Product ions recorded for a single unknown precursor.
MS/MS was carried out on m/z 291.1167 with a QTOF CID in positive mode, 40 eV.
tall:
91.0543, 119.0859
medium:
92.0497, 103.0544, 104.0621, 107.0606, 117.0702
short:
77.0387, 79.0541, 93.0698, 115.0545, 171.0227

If [M+H]+ is correct, the neutral compound is 291.1167 - 1.0073 = 290.1094 Da.
Formula: C15H18N2O2S, +1.8 ppm, RDBE 8 (one of 37 candidates at 10 ppm).
Fragments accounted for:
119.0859 C9H11+, loss of C6H8N2O2S
117.0702 C9H9+, loss of C6H10N2O2S
107.0606 C6H7N2+, loss of C9H12O2S
104.0621 C8H8+, loss of C7H11N2O2S
103.0544 C8H7+, loss of C7H12N2O2S
92.0497 C6H6N+, loss of C9H13NO2S
77.0387 C6H5+, loss of C9H14N2O2S; phenyl
Cleaved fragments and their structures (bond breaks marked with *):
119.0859 *c1cc(C)c(C)cc1C
117.0702 *c1cc(C)c(C)cc1C
107.0606 *NCc1ccccn1
92.0497 *Cc1ccccn1
The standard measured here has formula C15H18N2O2S and structure Cc1cc(C)c(S(=O)(=O)NCc2ccccn2)cc1C.
